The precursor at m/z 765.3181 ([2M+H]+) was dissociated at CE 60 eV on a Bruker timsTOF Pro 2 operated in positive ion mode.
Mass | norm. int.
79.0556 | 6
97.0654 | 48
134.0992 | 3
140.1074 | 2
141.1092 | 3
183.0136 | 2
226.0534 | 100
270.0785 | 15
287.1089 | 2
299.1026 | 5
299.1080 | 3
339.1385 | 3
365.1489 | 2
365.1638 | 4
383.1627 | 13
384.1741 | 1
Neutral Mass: 382.1562
Formula: C18H26N2O5S
Precursor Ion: C36H53N4O10S2+
Fragments: 383.1627 C18H27N2O5S+; 270.0785 C12H16NO4S+; 226.0534 C10H12NO3S+; 97.0654 C6H9O+; 79.0556 C6H7+
Groups: amide; sulfonamide; benzene ring; morpholine
Smiles: CCNS(=O)(=O)c1ccc(C)c(C(=O)N2CCOC3(CCCOC3)C2)c1
